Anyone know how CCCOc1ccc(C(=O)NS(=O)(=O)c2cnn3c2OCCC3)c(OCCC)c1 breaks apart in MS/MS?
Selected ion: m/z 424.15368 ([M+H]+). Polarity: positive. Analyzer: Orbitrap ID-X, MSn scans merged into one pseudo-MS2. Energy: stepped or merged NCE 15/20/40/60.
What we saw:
53.03858  16
68.99706  9
81.03347  40
123.04397  21
137.02334  100
151.07540  25
179.07043  40
221.11738  91
